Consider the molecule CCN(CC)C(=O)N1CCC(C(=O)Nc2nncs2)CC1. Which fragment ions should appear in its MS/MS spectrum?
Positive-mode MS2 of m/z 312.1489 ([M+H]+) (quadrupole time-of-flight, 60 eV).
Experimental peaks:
[67.0551,16%][C5H7+] [68.0495,3%][C4H6N+] [69.0082,6%] [72.0449,90%][C3H6NO+] [74.0969,3%][C4H12N+]
[77.0374,5%][C6H5+] [82.0658,3%][C5H8N+] [84.0810,100%][C5H10N+] [84.9840,4%][C2HN2S+] [85.9692,5%]
[94.0657,34%][C6H8N+] [100.0755,17%][C5H10NO+] [102.0131,36%][C2H4N3S+] [110.0610,3%][C6H8NO+] [110.0631,2%]
[112.0764,86%][C6H10NO+] [127.9918,55%][C3H2N3OS+] [128.0270,2%][C4H6N3S+] [129.9872,2%]
